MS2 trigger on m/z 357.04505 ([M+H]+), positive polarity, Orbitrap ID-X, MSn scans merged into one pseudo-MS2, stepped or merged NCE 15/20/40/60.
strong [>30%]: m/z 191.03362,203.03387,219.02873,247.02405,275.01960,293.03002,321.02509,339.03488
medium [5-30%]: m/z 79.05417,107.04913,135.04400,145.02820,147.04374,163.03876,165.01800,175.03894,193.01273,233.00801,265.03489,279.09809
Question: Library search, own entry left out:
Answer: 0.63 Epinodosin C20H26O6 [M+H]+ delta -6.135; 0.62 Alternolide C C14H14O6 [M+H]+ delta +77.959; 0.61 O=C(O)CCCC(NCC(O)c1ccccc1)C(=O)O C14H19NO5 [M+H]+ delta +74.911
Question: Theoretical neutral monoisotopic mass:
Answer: 356.0380
Question: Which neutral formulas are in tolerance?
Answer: C14H12O11 (-0.5 ppm), C10H8F4N4O6 (-0.6 ppm), C16H15ClFO4P (-0.8 ppm), C12H13F4N2O2PS (+1.8 ppm), C15H16O6S2 (-3.0 ppm); 78 CHNOPSFCl formulas within 5 ppm
Question: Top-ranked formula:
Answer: C14H12O11
Question: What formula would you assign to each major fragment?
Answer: 339.03488 C14H11O10+, 321.02509 C14H9O9+, 293.03002 C13H9O8+, 275.01960 C13H7O7+, 247.02405 C12H7O6+, 219.02873 C11H7O5+, 203.03387 C11H7O4+, 191.03362 C10H7O4+
Question: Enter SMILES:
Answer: O=C(O)CC(C(=O)O)C1c2c(cc(O)c(O)c2O)C(=O)OC1C(=O)O
Question: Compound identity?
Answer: (2R)-2-[(3S)-3-carboxy-5,6,7-trihydroxy-1-oxo-3,4-dihydro-1H-2-benzopyran-4-yl]butanedioic acid
